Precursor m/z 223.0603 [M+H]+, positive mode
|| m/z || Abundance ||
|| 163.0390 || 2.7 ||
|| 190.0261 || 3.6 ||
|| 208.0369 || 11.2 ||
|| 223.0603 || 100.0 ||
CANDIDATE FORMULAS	C7H6F4N4 (+0.7 ppm), C11H10O5 (+0.9 ppm), C12H14S2 (-3.0 ppm), C8H11FO6 (-4.2 ppm), C6H11ClN4O3 (+4.8 ppm); 6 CHNOPSFCl formulas within 5 ppm
FORMULA	C11H10O5
FRAGMENTS	208.0369 C10H8O5+, 190.0261 C10H6O4+
CLASS	Phenylpropanoids and polyketides > Coumarins and derivatives > Hydroxycoumarins
NAME	Isofraxidin
SMILES	COc1cc2ccc(=O)oc2c(OC)c1O
REPORTED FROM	Eleutherococcus senticosus, Artemisia minor, among others
INSTRUMENT	Orbitrap ID-X
COLLISION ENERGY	NCE 20
